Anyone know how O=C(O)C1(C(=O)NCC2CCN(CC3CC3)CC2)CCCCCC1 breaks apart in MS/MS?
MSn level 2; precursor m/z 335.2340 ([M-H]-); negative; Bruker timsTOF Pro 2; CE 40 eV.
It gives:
# mz	abundance	Ion
291.244	1.00	C18H31N2O-
289.229	0.82	C18H29N2O-
273.234	0.04	C18H29N2-
163.122	0.04
140.111	0.10
